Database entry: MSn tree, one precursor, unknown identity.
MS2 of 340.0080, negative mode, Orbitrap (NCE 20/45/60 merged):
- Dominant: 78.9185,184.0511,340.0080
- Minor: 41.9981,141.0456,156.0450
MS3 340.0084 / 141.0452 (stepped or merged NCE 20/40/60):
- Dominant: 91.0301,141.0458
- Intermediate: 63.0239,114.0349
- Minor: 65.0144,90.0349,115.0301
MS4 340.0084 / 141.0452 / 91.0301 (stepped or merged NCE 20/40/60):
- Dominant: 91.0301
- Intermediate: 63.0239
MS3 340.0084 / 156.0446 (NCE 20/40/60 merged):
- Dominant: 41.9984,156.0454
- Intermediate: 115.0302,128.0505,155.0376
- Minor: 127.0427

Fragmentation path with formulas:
C16H11BrN3O-, minus C7H6BrNO gives C9H5N2-, minus C4H2 gives C5H3N2-
Adduct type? [M-H]-. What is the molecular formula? C16H12BrN3O. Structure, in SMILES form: O=C(Nc1ccc(-c2ccn[nH]2)cc1)c1ccc(Br)cc1.
